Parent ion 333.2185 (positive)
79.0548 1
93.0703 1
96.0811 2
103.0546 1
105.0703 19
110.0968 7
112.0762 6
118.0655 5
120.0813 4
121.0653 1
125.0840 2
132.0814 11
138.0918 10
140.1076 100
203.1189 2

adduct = [M+H]+
formula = C19H28N2O3
smiles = O(CC)Cc1ccccc1CNC(=O)CN1CCOC2(CCC2)C1
instrument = Bruker timsTOF Pro 2
collision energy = 40 eV
ccs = 184.2
